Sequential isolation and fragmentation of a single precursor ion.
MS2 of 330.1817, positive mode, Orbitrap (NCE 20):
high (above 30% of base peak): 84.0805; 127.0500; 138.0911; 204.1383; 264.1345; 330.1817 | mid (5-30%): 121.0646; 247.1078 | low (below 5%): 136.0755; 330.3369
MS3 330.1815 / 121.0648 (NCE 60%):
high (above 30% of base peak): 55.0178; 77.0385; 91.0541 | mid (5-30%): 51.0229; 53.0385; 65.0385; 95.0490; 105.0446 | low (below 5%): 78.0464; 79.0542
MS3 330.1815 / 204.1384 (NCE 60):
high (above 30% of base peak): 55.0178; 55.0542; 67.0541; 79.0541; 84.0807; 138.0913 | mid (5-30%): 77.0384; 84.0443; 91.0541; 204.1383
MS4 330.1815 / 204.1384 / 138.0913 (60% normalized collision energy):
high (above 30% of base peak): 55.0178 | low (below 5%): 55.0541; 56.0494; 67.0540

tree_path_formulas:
C18H24N3O3+, minus C10H15N3O2 gives C8H9O+
C18H24N3O3+, minus C5H6N2O2 gives C13H18NO+, minus C5H6 gives C8H12NO+
adduct: [M+H]+
formula: C18H23N3O3
smiles: COc1cnc(OC2CCN(C(=O)C3CC4C=CC3C4)CC2)nc1
